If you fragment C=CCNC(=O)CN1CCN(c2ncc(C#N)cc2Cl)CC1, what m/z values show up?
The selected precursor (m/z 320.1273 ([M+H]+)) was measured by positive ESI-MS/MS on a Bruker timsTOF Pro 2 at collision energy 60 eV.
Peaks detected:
medium (5-30%) at m/z 82.0654 [C5H8N+] 98.0847 [C5H10N2+] 109.9797 [C5HClN+] 118.0409 144.0562 [C8H6N3+] 153.0221 [C7H6ClN2+] 154.0176 [C6H5ClN3+] 164.0018 [C7H3ClN3+] 166.0172 [C7H5ClN3+] 170.0723 191.0238 192.0317 [C9H7ClN3+] 205.0283 [C9H6ClN4+].
large (30-100%) at m/z 136.9910 [C6H2ClN2+] 178.0171 [C8H5ClN3+] 180.0324 [C8H7ClN3+] 206.0468.
